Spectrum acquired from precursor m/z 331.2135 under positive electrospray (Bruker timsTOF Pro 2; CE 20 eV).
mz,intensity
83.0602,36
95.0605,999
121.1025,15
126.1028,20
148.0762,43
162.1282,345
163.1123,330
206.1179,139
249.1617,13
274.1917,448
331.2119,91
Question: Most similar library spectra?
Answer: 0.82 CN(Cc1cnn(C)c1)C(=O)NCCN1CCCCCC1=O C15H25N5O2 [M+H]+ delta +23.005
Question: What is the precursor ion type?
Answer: [M+H]+
Question: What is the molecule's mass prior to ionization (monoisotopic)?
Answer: 330.2056
Question: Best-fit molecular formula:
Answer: C18H26N4O2
Question: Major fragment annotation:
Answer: 206.1179 C12H16NO2+, 163.1123 C11H15O+, 162.1282 C11H16N+, 148.0762 C9H10NO+, 95.0605 C5H7N2+, 83.0602 C4H7N2+
Question: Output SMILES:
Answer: Cc1cc2c(o1)CC(C)(C)CC2NC(=O)N(C)Cc1cnn(C)c1
